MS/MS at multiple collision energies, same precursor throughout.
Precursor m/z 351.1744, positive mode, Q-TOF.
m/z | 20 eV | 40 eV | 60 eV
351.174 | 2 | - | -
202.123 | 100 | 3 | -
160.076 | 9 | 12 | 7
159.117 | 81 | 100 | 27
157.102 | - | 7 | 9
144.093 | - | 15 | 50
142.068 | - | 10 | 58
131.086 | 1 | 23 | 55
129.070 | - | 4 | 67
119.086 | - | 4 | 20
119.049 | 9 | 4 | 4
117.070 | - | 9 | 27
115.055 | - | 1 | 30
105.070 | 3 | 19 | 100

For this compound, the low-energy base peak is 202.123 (C13H16NO+) and the high-energy base peak is 105.070 (C8H9+).
1. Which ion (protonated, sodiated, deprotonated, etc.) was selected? [M+H]+
2. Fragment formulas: 202.123 C13H16NO+; 160.076 C10H10NO+; 159.117 C12H15+; 144.093 C11H12+; 131.086 C10H11+; 129.070 C10H9+; 119.086 C9H11+; 117.070 C9H9+
3. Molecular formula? C18H26N2O3S
4. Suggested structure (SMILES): CC1CC(c2ccc(C)cc2)CN1C(=O)N(C)C1CCS(=O)(=O)C1
